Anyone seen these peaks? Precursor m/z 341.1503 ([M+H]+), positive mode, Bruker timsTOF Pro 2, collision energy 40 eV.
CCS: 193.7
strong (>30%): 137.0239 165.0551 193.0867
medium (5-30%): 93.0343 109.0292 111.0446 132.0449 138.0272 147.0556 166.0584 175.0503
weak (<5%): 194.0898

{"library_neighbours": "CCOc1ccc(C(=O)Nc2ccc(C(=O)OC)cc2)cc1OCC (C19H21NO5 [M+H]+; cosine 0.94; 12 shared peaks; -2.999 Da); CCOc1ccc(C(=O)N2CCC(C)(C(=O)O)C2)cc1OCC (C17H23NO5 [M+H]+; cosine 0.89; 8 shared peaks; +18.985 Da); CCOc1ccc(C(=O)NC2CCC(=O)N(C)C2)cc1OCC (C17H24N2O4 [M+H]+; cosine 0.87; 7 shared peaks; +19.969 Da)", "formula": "C19H20N2O4", "smiles": "CCOc1ccc(C(=O)Nc2ccc3c(c2)C(=O)NC3)cc1OCC"}
